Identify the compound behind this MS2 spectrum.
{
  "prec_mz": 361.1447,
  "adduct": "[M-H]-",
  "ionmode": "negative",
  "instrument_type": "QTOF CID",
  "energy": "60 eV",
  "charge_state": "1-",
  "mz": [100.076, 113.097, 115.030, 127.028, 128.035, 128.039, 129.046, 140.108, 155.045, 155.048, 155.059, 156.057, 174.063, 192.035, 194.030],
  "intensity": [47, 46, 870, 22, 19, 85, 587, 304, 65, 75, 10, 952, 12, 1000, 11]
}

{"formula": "C18H23ClN4O2", "groups": "amide, benzene ring, imidazole, aryl chloride", "smiles": "O=C(CCCNC(=O)C(C)(C)C)Nc1ccc(-n2ccnc2)c(Cl)c1"}
